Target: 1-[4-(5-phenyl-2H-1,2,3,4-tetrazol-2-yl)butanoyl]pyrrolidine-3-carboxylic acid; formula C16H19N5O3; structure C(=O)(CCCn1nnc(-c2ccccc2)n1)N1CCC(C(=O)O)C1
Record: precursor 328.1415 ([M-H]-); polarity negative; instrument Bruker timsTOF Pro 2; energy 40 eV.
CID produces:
mz[84.046]=4 <C4H6NO->,
mz[89.040]=17,
mz[96.045]=7 <C5H6NO->,
mz[114.056]=100 <C5H8NO2->,
mz[117.045]=81,
mz[120.046]=3 <C7H6NO->,
mz[135.056]=6,
mz[145.052]=42 <C7H5N4->,
mz[203.083]=17,
mz[232.107]=6
